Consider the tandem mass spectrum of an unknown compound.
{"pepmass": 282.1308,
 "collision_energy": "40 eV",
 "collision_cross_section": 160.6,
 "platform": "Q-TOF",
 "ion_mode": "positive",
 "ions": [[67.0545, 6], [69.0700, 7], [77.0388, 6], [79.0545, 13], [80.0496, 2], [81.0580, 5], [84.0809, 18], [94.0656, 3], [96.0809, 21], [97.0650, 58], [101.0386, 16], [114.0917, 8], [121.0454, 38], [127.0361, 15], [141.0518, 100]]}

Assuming [M+H-H2O]+, what neutral mass results? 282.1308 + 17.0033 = 299.1341 Da.
Searched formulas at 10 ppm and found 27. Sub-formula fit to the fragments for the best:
C10H17N7O4 -0.4 ppm, 88%
C10H25N3O3S2 +1.2 ppm, 87%
C15H19F2NO3 +2.6 ppm, 100%
Formula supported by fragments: C15H19F2NO3, +2.6 ppm, RDBE 6.
MS2 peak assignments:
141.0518 C8H7F2+, loss of C7H11NO2
127.0361 C7H5F2+, loss of C8H13NO2
114.0917 C6H12NO+, loss of C9H6F2O
101.0386 C8H5+, loss of C7H13F2NO2
97.0650 C6H9O+, loss of C9H9F2NO
96.0809 C6H10N+, loss of C9H8F2O2
84.0809 C5H10N+, loss of C10H8F2O2
79.0545 C6H7+, loss of C9H11F2NO2
69.0700 C5H9+, loss of C10H9F2NO2
Which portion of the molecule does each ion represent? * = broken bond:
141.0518 *CCc1cc(F)ccc1F
127.0361 *Cc1cc(F)ccc1F
114.0917 *NCC1(*)CCOCC1
97.0650 *CC1(*)CCOCC1
Assigned: 3-(2,5-difluorophenyl)-N-[(4-hydroxyoxan-4-yl)methyl]propanamide / C15H19F2NO3 / Fc1ccc(F)cc1CCC(=O)NCC1(O)CCOCC1
